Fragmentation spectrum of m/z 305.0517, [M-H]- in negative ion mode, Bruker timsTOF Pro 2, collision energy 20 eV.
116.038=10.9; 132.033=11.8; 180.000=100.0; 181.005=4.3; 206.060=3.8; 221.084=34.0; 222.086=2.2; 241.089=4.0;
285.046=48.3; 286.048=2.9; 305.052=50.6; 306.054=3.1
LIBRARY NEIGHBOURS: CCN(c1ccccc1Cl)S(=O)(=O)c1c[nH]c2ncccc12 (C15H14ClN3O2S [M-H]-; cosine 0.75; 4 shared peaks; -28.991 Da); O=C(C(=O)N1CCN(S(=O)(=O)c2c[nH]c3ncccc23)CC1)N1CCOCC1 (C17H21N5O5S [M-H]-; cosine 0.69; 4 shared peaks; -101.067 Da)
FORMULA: C13H11FN4O2S
GROUPS: sulfonamide, pyridine, aryl fluoride
SMILES: CN(c1ncccc1F)S(=O)(=O)c1c[nH]c2ncccc12
